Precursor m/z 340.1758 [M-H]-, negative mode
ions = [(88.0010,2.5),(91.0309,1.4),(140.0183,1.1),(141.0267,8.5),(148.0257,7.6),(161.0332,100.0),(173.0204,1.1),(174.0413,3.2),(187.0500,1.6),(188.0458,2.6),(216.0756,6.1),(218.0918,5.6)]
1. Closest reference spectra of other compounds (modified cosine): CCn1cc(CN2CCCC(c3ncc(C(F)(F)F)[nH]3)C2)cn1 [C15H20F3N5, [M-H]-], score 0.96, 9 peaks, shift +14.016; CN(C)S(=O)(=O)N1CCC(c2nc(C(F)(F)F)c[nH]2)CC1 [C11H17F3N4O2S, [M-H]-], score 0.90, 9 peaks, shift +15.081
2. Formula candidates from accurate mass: C16H22F3N5 (+1.0 ppm), C15H29F2NO3S (-1.6 ppm), C13H31N3O3S2 (+7.0 ppm); 32 CHNOPSFCl formulas within 10 ppm
3. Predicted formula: C16H22F3N5
4. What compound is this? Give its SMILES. CCc1nn(C)cc1CN1CCCC(c2ncc(C(F)(F)F)[nH]2)C1
5. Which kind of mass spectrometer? Bruker timsTOF Pro 2
6. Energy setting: 60 eV
7. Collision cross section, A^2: 180.2
